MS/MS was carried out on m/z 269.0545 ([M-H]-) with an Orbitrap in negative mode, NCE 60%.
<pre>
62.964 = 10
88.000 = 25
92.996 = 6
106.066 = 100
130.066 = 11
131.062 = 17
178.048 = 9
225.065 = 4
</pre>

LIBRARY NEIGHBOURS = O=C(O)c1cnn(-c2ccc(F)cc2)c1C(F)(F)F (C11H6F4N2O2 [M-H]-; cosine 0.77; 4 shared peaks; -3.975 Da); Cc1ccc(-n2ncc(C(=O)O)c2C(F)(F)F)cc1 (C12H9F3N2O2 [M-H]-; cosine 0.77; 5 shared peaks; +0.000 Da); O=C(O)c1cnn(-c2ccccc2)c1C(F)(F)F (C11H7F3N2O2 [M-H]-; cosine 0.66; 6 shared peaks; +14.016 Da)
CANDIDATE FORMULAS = C12H9F3N2O2 (+0.6 ppm), C8H19N2O2PS2 (-2.9 ppm), C15H8F2N2O (+4.8 ppm); 19 CHNOPSFCl formulas within 5 ppm
FORMULA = C12H9F3N2O2
PRECURSOR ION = C12H8F3N2O2-
FRAGMENTS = 225.065 C11H8F3N2-
NEUTRAL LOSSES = CO2 (carbon dioxide) to 225.065
NAME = 1-(3-methylphenyl)-5-(trifluoromethyl)-1H-pyrazole-4-carboxylic acid
SMILES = FC(F)(F)c1c(C(=O)O)cnn1-c1cccc(C)c1
